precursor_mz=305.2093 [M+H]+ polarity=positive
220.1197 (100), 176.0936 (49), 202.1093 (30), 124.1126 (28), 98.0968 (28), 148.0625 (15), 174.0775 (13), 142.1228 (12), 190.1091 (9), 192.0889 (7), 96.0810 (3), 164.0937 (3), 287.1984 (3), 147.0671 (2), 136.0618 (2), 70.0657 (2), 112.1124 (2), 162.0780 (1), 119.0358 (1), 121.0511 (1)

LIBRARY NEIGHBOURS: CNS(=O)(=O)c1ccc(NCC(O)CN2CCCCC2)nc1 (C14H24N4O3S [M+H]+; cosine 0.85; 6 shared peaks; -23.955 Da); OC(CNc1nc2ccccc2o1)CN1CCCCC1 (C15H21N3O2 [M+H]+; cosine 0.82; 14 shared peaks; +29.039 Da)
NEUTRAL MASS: 304.2012
CANDIDATE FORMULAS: C12H25FN6O2 (-0.9 ppm), C15H24N6O (+2.8 ppm), C15H32N2S2 (+4.4 ppm), C16H29FO4 (-9.7 ppm); 14 CHNOPSFCl formulas within 10 ppm
FORMULA: C15H24N6O
PRECURSOR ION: C15H25N6O+
SMILES: CCn1cnc2c(NCC(O)CN3CCCCC3)ncnc21
INSTRUMENT: Bruker timsTOF Pro 2
COLLISION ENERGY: 40 eV
CCS: 173.6
